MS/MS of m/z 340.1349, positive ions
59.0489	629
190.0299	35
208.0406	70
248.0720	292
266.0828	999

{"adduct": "[M+H]+", "formula": "C20H18FNO3", "precursor_ion": "C20H19FNO3+", "smiles": "COCCn1cc(C(=O)c2ccc(C)cc2)c(=O)c2cc(F)ccc21", "instrument": "Orbitrap ID-X", "collision_energy": "45% (normalized)"}
